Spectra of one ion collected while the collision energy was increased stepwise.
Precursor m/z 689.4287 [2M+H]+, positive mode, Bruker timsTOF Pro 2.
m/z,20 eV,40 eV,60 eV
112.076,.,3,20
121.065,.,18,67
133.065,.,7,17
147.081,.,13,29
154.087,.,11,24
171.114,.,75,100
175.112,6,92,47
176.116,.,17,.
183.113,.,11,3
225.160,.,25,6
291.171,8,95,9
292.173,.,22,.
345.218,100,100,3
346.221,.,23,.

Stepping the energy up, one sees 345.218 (C20H29N2O3+) lose its lead to 171.114 (C8H15N2O2+).
fragments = 345.218 C20H29N2O3+, 291.171 C16H23N2O3+, 183.113 C9H15N2O2+, 175.112 C12H15O+, 171.114 C8H15N2O2+, 154.087 C8H12NO2+, 147.081 C10H11O+, 133.065 C9H9O+
formula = C20H28N2O3
smiles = CC(=O)N1CCC(C(=O)NCc2ccc(C)cc2OCC2CC2)CC1
